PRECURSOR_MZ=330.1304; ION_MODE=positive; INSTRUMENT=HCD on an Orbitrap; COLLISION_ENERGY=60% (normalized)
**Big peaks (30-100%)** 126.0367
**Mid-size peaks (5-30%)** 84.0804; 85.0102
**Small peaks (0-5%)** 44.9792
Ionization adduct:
[M+H]+
Candidate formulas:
C14H23N3O2S2 (-0.1 ppm), C12H17F2N7S (-0.9 ppm), C10H20FN3O8 (-1.0 ppm), C14H15N7O3 (-1.6 ppm), C22H16FNO (+4.7 ppm); 25 CHNOPSFCl formulas within 5 ppm
Which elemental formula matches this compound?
C14H23N3O2S2
Moieties:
tertiary amine, sulfonamide, piperidine, thiazole
Structure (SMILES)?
Cc1nc(C)c(CN2CCCC(NS(=O)(=O)C3CC3)C2)s1
